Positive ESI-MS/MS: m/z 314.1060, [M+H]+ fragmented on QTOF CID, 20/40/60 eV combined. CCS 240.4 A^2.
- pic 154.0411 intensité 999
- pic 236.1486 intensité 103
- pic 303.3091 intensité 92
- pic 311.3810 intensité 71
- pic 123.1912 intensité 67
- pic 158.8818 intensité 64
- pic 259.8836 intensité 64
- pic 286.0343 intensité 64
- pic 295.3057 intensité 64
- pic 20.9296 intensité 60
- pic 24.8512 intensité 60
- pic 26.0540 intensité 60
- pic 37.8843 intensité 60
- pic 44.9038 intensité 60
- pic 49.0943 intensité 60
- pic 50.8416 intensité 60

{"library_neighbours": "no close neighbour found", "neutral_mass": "313.0982", "candidate_formulas": "C10H15F4N5S (+0.9 ppm), C17H16ClN3O (+1.7 ppm), C16H16N3O2P (+2.3 ppm), C8H17F5N3O2P (+2.8 ppm); 46 CHNOPSFCl formulas within 10 ppm", "formula": "C17H16ClN3O", "fragments": "154.0411 C8H9ClN+", "smiles": "Cc1ccc(NCc2nc(-c3ccccc3C)no2)c(Cl)c1"}
